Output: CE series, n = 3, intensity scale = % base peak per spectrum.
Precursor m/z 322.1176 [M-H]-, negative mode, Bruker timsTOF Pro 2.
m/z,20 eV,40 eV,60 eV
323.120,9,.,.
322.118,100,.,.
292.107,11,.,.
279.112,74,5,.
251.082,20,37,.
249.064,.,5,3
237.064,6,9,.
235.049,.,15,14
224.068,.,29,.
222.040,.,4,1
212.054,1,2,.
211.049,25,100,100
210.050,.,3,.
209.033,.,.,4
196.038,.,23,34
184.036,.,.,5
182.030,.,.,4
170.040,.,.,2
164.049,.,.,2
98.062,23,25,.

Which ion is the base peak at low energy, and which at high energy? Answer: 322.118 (C16H15F3N3O-) and 211.049 (C10H6F3N2-), respectively.
Annotate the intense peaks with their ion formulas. 292.107 C15H13F3N3-, 279.112 C15H14F3N2-, 251.082 C13H10F3N2-, 235.049 C12H6F3N2-, 224.068 C12H9F3N-, 211.049 C10H6F3N2-, 196.038 C10H5F3N-, 98.062 C5H8NO-. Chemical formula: C16H16F3N3O. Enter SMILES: CC1CN(c2ccnc3cc(C(F)(F)F)ccc23)CC1C(N)=O.
